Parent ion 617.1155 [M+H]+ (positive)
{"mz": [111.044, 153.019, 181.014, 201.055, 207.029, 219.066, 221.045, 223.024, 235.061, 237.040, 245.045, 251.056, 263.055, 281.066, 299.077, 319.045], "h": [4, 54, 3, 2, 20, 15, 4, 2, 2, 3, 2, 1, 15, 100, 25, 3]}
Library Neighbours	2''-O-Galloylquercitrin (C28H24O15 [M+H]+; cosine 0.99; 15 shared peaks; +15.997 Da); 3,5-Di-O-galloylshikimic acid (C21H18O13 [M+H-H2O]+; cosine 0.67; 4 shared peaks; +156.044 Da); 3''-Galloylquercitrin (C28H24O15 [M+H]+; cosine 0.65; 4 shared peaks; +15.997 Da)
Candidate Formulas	C28H24O16 (+2.9 ppm), C31H26ClN4O4PS (-3.0 ppm), C35H27ClF2O2S2 (-4.4 ppm), C17H23ClF6N8O6S (+4.6 ppm); 580 CHNOPSFCl formulas within 5 ppm
Formula	C28H24O16
Fragments	299.077 C13H15O8+; 281.066 C13H13O7+; 263.055 C13H11O6+; 207.029 C10H7O5+; 153.019 C7H5O4+
Diagnostic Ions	153.019 = flavonoid A-ring RDA ion (1,3A+)
Class	Flavonoid glycosides
Np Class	Shikimates and Phenylpropanoids / Flavonoids / Flavonols
Smiles	CC1OC(Oc2c(-c3cc(O)c(O)c(O)c3)oc3cc(O)cc(O)c3c2=O)C(OC(=O)c2cc(O)c(O)c(O)c2)C(O)C1O
Name	Gallomyricitrin
Reported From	Phedimus selskianus, Morella rubra
Instrument	Orbitrap ID-X
Collision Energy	NCE 20%
